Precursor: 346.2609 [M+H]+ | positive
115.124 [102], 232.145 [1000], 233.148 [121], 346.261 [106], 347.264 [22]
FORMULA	C19H31N5O
PRECURSOR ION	C19H32N5O+
FRAGMENTS	232.145 C13H18N3O+, 115.124 C6H15N2+
SMILES	C1NCCCC1CNC(=O)Nc1cnc(N2CCCCC2C)c(C)c1
INSTRUMENT	Bruker timsTOF Pro 2
COLLISION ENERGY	20 eV
CCS	197.6
